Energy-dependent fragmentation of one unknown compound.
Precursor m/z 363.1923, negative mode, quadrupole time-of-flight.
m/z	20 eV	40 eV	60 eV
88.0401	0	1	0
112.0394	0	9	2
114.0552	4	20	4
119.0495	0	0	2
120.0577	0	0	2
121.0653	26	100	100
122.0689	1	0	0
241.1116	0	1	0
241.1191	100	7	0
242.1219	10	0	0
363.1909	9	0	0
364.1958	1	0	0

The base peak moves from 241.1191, C11H17N2O4-, at the lowest energy to 121.0653, C8H9O-, at the highest.
adduct	[M-H]-
formula	C19H28N2O5
smiles	Cc1ccc(OCCC(=O)N2CCOC(CN(C)CC(=O)O)C2)c(C)c1
name	2-[({4-[3-(2,4-dimethylphenoxy)propanoyl]morpholin-2-yl}methyl)(methyl)amino]acetic acid
